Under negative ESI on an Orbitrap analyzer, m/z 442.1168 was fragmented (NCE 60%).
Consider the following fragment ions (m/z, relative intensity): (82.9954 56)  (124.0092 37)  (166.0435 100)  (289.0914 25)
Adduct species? [M-H]-
Formula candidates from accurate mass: C10H22ClF4N9O2S (-0.2 ppm), C21H22FN5OS2 (-2.0 ppm), C13H29ClF2N3O5PS (+4.2 ppm); 124 CHNOPSFCl formulas within 5 ppm
Provide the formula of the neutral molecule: C21H22FN5OS2
Identify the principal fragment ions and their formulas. 289.0914 C14H14FN4S-, 82.9954 C4H3S-
Q: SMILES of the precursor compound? O=C(CSc1cc(N2CCN(c3ccccc3F)CC2)ncn1)NCc1cccs1
